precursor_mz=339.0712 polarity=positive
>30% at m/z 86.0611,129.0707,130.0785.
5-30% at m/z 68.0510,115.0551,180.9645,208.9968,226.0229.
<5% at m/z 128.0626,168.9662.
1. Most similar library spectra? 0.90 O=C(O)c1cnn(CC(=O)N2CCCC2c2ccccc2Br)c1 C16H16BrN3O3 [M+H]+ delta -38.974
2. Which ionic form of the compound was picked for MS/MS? [M+H]+
3. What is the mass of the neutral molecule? 338.0630
4. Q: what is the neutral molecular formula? C15H19BrN2O2
5. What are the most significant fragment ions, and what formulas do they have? 208.9968 C10H10Br+; 130.0785 C10H10+; 129.0707 C10H9+; 86.0611 C4H8NO+; 68.0510 C4H6N+
6. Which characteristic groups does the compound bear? amide, alcohol, secondary amine, benzene ring, pyrrolidine, aryl bromide
7. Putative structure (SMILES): N1CC(O)CC1C(=O)NCC1(c2ccccc2Br)CC1
8. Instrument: Bruker timsTOF Pro 2
9. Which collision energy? 40 eV
10. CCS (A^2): 171.0
